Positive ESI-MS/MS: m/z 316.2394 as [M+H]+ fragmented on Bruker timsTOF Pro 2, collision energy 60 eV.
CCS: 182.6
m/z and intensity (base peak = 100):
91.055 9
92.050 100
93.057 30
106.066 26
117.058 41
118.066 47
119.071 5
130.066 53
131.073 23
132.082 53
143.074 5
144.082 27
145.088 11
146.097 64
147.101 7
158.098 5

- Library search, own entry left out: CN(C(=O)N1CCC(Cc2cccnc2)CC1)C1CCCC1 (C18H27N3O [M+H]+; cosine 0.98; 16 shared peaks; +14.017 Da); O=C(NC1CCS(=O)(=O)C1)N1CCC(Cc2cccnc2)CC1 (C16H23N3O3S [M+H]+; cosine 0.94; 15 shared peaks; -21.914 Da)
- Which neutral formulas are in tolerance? C17H34NO2P (-1.9 ppm), C18H34ClNO (-2.4 ppm), C19H29N3O (+3.4 ppm), C14H29F4N3 (+7.5 ppm); 8 CHNOPSFCl formulas within 10 ppm
- Neutral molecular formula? C19H29N3O
- Which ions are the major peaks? 146.097 C10H12N+, 144.082 C10H10N+, 132.082 C9H10N+, 130.066 C9H8N+, 118.066 C8H8N+, 117.058 C8H7N+, 106.066 C7H8N+, 92.050 C6H6N+
- SMILES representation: C1CN(C(=O)NC2CC2CC(C)C)CCC1Cc1cccnc1
